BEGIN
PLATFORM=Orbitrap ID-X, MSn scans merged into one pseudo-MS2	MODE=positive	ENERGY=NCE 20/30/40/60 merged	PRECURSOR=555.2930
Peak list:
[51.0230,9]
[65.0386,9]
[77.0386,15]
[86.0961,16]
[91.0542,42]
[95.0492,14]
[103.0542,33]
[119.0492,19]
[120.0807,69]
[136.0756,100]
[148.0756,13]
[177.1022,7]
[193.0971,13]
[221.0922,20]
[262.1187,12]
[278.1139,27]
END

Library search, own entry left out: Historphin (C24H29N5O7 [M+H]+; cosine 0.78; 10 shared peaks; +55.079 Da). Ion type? [M+H]+. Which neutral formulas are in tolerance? C28H38N6O6 (+0.8 ppm), C36H40ClFN2 (-1.2 ppm), C25H45ClF2N4O3S (-2.1 ppm), C23H39ClF4N8O (-2.6 ppm), C18H44FN6O10P (+3.0 ppm); 157 CHNOPSFCl formulas within 5 ppm. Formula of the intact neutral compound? C28H38N6O6. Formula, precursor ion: C28H39N6O6+. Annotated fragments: 136.0756 C8H10NO+; 120.0807 C8H10N+; 91.0542 C7H7+. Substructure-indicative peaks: 136.0756 = tyrosine immonium; 120.0807 = phenylalanine immonium; 91.0542 = benzyl/tropylium; 86.0961 = leucine/isoleucine immonium. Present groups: amide, phenol, primary amine, benzene ring. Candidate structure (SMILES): CC(C)CC(NC(=O)C(Cc1ccccc1)NC(=O)CNC(=O)CNC(=O)C(N)Cc1ccc(O)cc1)C(N)=O. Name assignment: Leu-Enkephalin amide.
